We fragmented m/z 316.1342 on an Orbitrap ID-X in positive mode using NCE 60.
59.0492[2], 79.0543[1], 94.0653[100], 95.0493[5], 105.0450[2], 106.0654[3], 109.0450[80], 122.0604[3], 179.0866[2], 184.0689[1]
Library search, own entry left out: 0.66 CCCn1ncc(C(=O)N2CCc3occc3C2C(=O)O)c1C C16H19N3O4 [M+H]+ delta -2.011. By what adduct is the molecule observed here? [M+H]+. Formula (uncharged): C18H18FNO3. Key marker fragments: 109.0450 = fluorobenzyl. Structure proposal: O=C(Cc1ccc(F)cc1)Nc1cccc(C2OCCCO2)c1. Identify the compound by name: N-[3-(1,3-dioxan-2-yl)phenyl]-2-(4-fluorophenyl)acetamide.
